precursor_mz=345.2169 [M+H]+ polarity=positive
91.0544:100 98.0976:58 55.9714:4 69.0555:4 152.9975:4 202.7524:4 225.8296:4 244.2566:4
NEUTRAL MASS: 344.2100
FORMULA: C20H28N2O3
SMILES: CC(=O)NCC1CCN(C(=O)C2CC(OCc3ccccc3)C2)CC1
INSTRUMENT: Bruker timsTOF Pro 2
COLLISION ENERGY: 40 eV
CCS: 188.1
